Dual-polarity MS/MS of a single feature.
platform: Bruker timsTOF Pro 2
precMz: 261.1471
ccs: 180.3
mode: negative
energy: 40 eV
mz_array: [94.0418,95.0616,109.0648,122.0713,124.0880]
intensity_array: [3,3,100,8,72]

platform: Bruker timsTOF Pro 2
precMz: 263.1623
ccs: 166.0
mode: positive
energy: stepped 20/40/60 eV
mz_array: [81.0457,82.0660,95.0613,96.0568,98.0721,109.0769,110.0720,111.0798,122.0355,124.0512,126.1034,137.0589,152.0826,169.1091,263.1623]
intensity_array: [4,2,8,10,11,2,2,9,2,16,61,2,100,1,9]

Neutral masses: 262.1544 from 261.1471 as [M-H]-, 262.1550 from 263.1623 as [M+H]+.
{"formula": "C12H18N6O", "fragments": "from the [M+H]+ precursor, 152.0826 C7H10N3O+, 126.1034 C6H12N3+, 124.0512 C5H6N3O+, 98.0721 C4H8N3+, 96.0568 C4H6N3+", "smiles": "CCc1cc(NC(=O)NCc2c[nH]nc2C)n(C)n1"}
